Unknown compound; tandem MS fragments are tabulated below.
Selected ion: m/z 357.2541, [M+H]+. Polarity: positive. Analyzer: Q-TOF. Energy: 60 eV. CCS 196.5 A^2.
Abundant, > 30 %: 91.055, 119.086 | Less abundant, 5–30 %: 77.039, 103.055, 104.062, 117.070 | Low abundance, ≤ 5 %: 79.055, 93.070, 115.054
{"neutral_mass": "356.2464", "precursor_ion": "C22H33N2O2+", "fragments": "119.086 C9H11+, 117.070 C9H9+, 91.055 C7H7+", "formula": "C22H32N2O2", "smiles": "COC1(CC(=O)N2CC3(CCN(Cc4cc(C)cc(C)c4)C3)C2)CCC1"}
